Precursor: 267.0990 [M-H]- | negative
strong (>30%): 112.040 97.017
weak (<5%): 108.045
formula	C12H16N2O5
groups	carboxylic acid; amide; methoxy
smiles	N(C(=O)c1cc(COC)on1)(C1CC1)C(C)C(=O)O
instrument	Bruker timsTOF Pro 2
collision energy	40 eV
ccs	225.6
